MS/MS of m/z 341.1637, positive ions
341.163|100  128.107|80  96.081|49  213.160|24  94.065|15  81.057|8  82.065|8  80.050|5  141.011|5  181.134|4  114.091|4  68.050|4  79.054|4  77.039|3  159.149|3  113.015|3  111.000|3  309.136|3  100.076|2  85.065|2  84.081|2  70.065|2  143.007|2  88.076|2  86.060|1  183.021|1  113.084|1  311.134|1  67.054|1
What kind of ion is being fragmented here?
[M+H]+
Empirical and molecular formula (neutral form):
C17H25ClN2O3
MS2 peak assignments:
213.160 C11H21N2O2+, 141.011 C7H6ClO+, 128.107 C7H14NO+, 96.081 C6H10N+, 94.065 C6H8N+, 82.065 C5H8N+, 81.057 C5H7N+, 80.050 C5H6N+
Please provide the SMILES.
C1C(OC)CC(CN(C)C(=O)CCOc2ccccc2Cl)N1C
Give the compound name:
3-(2-chlorophenoxy)-N-{[(2S,4S)-4-methoxy-1-methylpyrrolidin-2-yl]methyl}-N-methylpropanamide
Which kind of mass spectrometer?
Bruker timsTOF Pro 2
CE:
20/40/60 eV combined
CCS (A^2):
174.8
